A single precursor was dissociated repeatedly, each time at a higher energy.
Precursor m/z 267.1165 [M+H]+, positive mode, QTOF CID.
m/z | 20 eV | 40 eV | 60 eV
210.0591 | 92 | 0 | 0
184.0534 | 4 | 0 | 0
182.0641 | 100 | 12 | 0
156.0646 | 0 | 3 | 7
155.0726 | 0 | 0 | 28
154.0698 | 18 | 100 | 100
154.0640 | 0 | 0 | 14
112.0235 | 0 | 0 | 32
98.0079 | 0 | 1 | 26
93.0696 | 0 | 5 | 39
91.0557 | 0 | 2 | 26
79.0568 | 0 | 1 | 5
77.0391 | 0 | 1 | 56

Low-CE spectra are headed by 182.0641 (C9H12NOS+); high-CE spectra are headed by 154.0698 (C8H12NS+).
Q: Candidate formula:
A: C13H18N2O2S
Q: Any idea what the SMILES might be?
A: O=C(Cn1c2c(sc1=O)CCCCC2)NC1CC1
